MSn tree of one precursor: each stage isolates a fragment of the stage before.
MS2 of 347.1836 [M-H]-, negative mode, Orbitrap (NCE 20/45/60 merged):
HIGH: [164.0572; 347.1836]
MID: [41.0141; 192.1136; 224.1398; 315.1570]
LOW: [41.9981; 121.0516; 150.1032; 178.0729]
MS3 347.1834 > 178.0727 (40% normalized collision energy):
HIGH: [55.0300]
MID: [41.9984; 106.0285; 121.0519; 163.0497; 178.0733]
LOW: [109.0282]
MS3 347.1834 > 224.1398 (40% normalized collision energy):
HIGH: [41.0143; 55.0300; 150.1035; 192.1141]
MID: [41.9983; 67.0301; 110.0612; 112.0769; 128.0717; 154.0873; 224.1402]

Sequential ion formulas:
C16H23N6O3- -(C9H15NO2)-> C7H8N5O-
{"formula": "C16H24N6O3", "smiles": "COC(=O)C1CCN(CCCNc2nc3c(cnn3C)c(=O)[nH]2)CC1"}
